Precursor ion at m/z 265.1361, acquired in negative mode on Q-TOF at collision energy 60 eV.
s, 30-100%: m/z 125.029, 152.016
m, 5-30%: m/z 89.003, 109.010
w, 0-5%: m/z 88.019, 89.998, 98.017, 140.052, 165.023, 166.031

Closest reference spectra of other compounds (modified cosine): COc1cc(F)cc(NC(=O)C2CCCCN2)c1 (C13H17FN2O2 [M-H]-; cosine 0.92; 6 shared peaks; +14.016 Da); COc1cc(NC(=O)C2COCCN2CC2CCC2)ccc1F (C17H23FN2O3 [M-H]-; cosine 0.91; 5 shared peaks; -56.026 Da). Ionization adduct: [M-H]-. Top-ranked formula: C14H19FN2O2. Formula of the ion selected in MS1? C14H18FN2O2-. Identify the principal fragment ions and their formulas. 152.016 C7H3FNO2-, 125.029 C6H4FNO-, 109.010 C6H2FO-, 89.003 C6HO-. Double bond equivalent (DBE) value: 6. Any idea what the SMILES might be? O(C)c1cc(F)cc(NC(=O)CC2CCNCC2)c1.
